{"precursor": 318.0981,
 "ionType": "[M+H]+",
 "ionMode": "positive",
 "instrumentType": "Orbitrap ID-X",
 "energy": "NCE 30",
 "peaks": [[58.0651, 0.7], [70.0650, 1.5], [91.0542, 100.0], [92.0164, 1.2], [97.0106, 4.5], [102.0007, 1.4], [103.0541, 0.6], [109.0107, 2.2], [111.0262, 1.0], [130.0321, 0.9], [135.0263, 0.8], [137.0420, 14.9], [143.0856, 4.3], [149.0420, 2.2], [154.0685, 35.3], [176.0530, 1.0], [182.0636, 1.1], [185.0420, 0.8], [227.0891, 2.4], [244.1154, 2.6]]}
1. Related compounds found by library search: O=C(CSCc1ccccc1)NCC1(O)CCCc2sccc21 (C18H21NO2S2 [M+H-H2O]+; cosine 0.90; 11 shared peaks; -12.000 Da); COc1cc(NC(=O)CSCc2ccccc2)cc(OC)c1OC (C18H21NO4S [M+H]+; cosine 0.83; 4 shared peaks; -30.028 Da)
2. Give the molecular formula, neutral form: C17H19NOS2
3. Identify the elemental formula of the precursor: C17H20NOS2+
4. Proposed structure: O=C(CSCc1ccccc1)NCC1(c2ccsc2)CC1
5. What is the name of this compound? 2-(benzylsulfanyl)-N-{[1-(thiophen-3-yl)cyclopropyl]methyl}acetamide
